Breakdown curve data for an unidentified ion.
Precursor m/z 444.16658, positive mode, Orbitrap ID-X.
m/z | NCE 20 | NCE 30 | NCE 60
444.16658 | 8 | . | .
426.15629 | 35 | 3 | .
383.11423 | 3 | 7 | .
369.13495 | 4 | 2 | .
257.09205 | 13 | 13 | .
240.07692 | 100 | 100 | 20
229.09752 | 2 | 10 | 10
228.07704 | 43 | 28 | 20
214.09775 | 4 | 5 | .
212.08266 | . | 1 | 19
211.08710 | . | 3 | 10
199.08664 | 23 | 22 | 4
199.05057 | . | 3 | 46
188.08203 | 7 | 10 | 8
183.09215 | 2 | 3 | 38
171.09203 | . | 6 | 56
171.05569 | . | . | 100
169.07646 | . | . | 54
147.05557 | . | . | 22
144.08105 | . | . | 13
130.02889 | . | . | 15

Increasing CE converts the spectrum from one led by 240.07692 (C13H10N3O2+) to one led by 171.05569 (C10H7N2O+).
Which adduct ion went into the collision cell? [M+H]+. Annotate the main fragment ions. 426.15629 C24H20N5O3+; 257.09205 C14H13N2O3+; 240.07692 C13H10N3O2+; 228.07704 C12H10N3O2+; 212.08266 C12H10N3O+; 211.08710 C13H11N2O+; 199.08664 C12H11N2O+; 199.05057 C11H7N2O2+. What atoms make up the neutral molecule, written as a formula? C24H21N5O4. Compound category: Diazanaphthalenes / Benzodiazines. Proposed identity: Cottoquinazoline F. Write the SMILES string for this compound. C12NC(C)C(=O)N1c1ccccc1C21CC2C(=O)N(C)C(O1)c1nc3ccccc3c(=O)n12. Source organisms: Aspergillus fischeri.
